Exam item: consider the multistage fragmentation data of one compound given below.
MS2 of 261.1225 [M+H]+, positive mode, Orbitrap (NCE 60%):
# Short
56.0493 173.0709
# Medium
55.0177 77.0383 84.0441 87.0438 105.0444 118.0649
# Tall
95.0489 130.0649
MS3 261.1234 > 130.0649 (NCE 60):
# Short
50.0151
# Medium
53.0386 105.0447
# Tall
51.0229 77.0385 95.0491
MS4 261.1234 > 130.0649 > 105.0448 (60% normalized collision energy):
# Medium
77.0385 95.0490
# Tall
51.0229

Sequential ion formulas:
C14H17N2O3+ -(C5H9NO3)-> C9H8N+
Composition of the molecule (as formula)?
C14H16N2O3
SMILES:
COC(=O)CCC(=O)N1CCC(c2ccccc2)=N1
